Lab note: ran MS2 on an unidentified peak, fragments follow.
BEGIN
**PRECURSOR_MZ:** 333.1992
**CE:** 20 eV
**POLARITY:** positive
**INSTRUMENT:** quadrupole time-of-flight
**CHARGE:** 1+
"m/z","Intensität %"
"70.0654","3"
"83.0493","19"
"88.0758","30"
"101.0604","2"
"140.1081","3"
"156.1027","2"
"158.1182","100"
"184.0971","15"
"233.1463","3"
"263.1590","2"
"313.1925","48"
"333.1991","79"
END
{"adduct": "[M+H]+", "fragments": "313.1925 C16H26FN2O3+, 158.1182 C8H16NO2+, 88.0758 C4H10NO+", "formula": "C16H26F2N2O3", "rdbe": "4", "smiles": "CC1CN(C(=O)NCC2CCC(F)(F)CC2)CC2(CCOC2)O1"}
